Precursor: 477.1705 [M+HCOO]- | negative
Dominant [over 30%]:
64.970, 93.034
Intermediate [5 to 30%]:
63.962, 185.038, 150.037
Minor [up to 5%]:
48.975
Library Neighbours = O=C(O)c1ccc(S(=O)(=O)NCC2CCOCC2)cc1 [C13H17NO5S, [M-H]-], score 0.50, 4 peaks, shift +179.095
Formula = C22H28N2O5S
Fragments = 93.034 C6H5O-; 64.970 HO2S-; 63.962 O2S-; 48.975 HOS-
Smiles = C(CS(=O)(=O)NCC1CCN(C(=O)Oc2ccccc2)CC1)c1ccc(OC)cc1
Instrument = Orbitrap ID-X
Collision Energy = 60% (normalized)
